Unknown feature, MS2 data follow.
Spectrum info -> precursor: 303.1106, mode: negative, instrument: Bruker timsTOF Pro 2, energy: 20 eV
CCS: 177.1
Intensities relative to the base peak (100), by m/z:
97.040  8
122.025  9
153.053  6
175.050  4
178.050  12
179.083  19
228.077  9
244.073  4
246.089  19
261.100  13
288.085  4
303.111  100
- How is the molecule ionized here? [M-H]-
- Monoisotopic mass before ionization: 304.1172
- Which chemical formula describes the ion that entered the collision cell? C14H15N4O4-
- Which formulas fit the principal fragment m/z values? 261.100 C12H13N4O3-; 179.083 C9H11N2O2-; 178.050 C9H8NO3-; 122.025 C6H4NO2-; 97.040 C4H5N2O-
- Give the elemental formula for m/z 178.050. C9H8NO3-
- Single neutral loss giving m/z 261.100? C2H2O
- Determine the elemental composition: C14H16N4O4
- What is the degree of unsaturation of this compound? 9
- Which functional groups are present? nitro, urea, benzene ring
- Name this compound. 1-methyl-3-(5-methyl-1,2-oxazol-3-yl)-1-[1-(3-nitrophenyl)ethyl]urea
- Compound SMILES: Cc1cc(NC(=O)N(C)C(C)c2cccc([N+](=O)[O-])c2)no1
